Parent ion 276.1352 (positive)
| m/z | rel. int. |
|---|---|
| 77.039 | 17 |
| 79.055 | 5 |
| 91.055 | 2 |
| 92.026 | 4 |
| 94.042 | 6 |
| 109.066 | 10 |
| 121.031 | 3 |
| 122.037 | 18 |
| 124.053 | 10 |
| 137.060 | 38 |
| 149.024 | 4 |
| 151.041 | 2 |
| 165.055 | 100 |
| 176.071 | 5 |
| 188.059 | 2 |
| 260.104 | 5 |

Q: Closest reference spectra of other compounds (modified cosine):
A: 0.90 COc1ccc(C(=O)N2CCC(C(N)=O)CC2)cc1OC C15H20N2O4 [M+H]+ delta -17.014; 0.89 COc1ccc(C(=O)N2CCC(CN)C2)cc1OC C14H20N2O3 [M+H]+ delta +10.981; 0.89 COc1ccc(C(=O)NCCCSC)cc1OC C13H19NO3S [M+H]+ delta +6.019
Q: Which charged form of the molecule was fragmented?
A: [M+H]+
Q: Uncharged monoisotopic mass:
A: 275.1270
Q: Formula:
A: C14H17N3O3
Q: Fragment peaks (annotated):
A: 165.055 C9H9O3+; 137.060 C8H9O2+; 124.053 C5H6N3O+; 122.037 C5H4N3O+; 109.066 C7H9O+; 94.042 C4H4N3+; 79.055 C6H7+; 77.039 C6H5+
Q: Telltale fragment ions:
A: 77.039 = phenyl
Q: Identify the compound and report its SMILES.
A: CCn1cc(NC(=O)c2ccc(OC)c(OC)c2)cn1
Q: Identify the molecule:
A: N-(1-ethyl-1H-pyrazol-4-yl)-3,4-dimethoxybenzamide
Q: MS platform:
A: Bruker timsTOF Pro 2
Q: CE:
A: 40 eV
Q: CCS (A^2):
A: 173.1
